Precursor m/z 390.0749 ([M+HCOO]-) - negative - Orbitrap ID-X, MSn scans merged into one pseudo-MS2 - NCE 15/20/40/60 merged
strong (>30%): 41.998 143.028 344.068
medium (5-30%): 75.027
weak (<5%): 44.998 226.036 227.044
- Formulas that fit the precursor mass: C10H17ClF5NO4 (+0.2 ppm), C9H17F6N3S2 (-0.3 ppm), C16H18ClF2NOS (+0.4 ppm), C14H14F3N3O2S (+2.4 ppm), C14H17F2N3OS2 (-4.1 ppm); 48 CHNOPSFCl formulas within 5 ppm
- Molecular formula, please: C14H14F3N3O2S
- Substructure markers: 41.998 = cyanate
- Deduced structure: CCCSc1nnc(CNC(=O)c2cccc(C(F)(F)F)c2)o1
